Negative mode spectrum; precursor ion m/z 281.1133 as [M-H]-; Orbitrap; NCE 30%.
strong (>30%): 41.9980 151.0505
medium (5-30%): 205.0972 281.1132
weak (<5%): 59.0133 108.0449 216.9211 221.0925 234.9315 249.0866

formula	C13H18N2O5
groups	carboxylic acid; amide; methoxy; pyridine
smiles	COCC(C)(CC(=O)O)NC(=O)c1ccc(=O)n(C)c1
